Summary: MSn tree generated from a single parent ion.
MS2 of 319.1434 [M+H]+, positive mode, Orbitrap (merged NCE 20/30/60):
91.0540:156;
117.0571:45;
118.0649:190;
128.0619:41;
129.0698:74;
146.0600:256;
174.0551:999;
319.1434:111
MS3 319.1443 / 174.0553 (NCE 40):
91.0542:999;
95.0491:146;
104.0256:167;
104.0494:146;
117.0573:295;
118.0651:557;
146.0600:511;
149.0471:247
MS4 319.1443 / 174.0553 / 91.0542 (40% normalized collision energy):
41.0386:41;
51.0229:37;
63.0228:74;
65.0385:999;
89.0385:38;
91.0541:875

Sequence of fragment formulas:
C20H19N2O2+, minus C10H11N gives C10H8NO2+
1. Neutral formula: C20H18N2O2
2. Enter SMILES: COc1c(C(=O)N2CC=C(c3ccccc3)C2)[nH]c2ccccc12
